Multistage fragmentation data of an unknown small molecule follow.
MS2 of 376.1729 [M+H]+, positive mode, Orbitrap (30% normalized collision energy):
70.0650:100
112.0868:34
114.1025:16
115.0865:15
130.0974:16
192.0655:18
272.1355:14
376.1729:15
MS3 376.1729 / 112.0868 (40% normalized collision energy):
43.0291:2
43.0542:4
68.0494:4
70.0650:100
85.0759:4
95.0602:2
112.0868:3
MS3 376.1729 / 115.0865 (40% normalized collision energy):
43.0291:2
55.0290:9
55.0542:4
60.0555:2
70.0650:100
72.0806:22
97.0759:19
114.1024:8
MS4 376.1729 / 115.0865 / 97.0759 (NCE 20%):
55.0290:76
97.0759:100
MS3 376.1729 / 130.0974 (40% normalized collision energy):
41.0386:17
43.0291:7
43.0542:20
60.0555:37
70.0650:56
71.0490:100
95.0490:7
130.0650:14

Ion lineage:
C16H22N7O4+, minus C11H12N4O4 gives C5H10N3+
C16H22N7O4+, minus C11H11N5O3 gives C5H11N2O+, minus H2O gives C5H9N2+
C16H22N7O4+, minus C11H10N4O3 gives C5H12N3O+
Formula	C16H21N7O4
Smiles	NC(N)=NCCCC(NC(=O)CCn1nnc2ccccc2c1=O)C(=O)O
